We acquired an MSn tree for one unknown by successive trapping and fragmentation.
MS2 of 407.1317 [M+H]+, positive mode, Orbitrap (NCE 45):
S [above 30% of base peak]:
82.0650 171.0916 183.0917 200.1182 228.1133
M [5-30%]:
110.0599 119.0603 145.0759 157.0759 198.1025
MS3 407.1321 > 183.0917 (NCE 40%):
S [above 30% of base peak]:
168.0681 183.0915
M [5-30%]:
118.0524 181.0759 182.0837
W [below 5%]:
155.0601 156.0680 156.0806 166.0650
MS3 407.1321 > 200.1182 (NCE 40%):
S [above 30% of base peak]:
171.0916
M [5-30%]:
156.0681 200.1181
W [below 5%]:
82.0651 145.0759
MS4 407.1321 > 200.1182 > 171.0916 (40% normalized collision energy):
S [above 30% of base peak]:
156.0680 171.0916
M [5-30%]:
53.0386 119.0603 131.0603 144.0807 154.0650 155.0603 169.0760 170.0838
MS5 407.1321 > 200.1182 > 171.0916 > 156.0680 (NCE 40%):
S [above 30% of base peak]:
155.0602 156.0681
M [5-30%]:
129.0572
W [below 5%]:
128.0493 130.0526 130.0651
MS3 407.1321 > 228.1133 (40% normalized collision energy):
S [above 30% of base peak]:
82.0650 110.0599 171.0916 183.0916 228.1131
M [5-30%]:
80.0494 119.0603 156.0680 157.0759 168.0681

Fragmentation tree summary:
C22H17F2N4O2+ -(C10H6F2N2O2)-> C12H11N2+
C22H17F2N4O2+ -(C10H3F2NO2)-> C12H14N3+ -(CH3N)-> C11H11N2+ -(CH3)-> C10H8N2+
C22H17F2N4O2+ -(C9H3F2NO)-> C13H14N3O+
- What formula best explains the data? C22H16F2N4O2
- SMILES: C#Cc1cc(F)c(NC(=O)C(=O)N2CC=C(c3c[nH]c4ncccc34)CC2)c(F)c1
